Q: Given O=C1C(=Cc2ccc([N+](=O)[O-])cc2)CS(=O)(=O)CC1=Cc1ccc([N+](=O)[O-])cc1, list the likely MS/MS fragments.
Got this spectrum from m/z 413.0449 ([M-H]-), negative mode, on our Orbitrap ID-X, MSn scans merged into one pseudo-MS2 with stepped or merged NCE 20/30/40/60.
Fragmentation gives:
45.9931 (int. 15)
148.0401 (int. 8)
160.0402 (int. 5)
321.0865 (int. 14)
333.0504 (int. 8)
334.0580 (int. 10)
349.0812 (int. 100)
413.0447 (int. 7)
